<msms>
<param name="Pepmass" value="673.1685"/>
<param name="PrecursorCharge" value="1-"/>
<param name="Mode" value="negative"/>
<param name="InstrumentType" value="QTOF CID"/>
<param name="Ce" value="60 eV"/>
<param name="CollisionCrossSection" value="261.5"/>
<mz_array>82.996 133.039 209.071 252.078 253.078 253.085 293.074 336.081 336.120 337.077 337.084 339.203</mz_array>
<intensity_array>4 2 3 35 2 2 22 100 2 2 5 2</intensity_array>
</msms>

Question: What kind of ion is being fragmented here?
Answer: [2M-H]-
Question: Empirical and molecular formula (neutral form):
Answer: C18H15N3O2S
Question: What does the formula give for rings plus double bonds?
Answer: 13
Question: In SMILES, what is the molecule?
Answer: c1cc(NC(=O)c2ccsc2)ccc1C(=O)NCc1ccncc1
